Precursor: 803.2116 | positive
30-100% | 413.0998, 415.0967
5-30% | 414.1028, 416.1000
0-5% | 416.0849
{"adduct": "[2M+Na]+", "formula": "C18H19ClN4O4", "instrument": "Bruker timsTOF Pro 2", "collision_energy": "stepped 20/40/60 eV", "ccs": "266.0"}
